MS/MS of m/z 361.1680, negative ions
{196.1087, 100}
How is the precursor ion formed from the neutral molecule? [M-H]-
Monoisotopic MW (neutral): 362.1754
Formula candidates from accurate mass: C18H23FN4O3 (-0.4 ppm), C10H25ClF2N8O2 (-1.2 ppm), C15H24F2N4O4 (-3.5 ppm); 33 CHNOPSFCl formulas within 5 ppm
Predicted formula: C18H23FN4O3
Q: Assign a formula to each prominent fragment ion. 196.1087 C9H14N3O2-
Lost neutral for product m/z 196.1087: C9H8FNO
Write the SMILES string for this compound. N1(C(C)C)C(=O)NC2(CCN(C(=O)Nc3ccc(CC)c(F)c3)C2)C1=O
MS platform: Orbitrap ID-X
Energy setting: NCE 20%
